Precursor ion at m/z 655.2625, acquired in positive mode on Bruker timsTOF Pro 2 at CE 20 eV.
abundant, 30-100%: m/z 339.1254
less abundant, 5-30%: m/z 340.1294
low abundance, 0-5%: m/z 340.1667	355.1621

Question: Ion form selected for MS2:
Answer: [2M+Na]+
Question: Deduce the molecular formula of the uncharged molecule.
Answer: C16H20N4OS
